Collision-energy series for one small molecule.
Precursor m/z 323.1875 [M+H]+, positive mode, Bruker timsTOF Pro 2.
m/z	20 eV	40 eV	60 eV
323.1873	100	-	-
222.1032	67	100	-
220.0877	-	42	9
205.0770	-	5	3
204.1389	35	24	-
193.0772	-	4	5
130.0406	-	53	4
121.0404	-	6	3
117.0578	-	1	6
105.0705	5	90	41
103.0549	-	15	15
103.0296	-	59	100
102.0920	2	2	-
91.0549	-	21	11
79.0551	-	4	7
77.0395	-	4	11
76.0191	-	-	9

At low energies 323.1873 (C19H23N4O+) dominates the spectrum; 103.0296 (C6H3N2+) does so at high energies.
{"fragments": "222.1032 C14H12N3+; 220.0877 C14H10N3+; 204.1389 C13H18NO+; 130.0406 C7H4N3+; 105.0705 C8H9+; 103.0549 C8H7+; 103.0296 C6H3N2+; 91.0549 C7H7+", "formula": "C19H22N4O", "smiles": "N#Cc1ccnc(NCc2ccccc2CN2CCC(O)CC2)c1", "name": "2-[({2-[(4-hydroxypiperidin-1-yl)methyl]phenyl}methyl)amino]pyridine-4-carbonitrile"}
